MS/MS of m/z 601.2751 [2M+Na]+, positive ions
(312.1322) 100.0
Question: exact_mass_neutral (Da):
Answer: 289.1426
Question: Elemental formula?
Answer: C15H19N3O3
Question: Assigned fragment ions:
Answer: 312.1322 C15H19N3NaO3+
Question: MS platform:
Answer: Bruker timsTOF Pro 2
Question: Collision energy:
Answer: stepped 20/40/60 eV
Question: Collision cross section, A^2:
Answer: 226.8
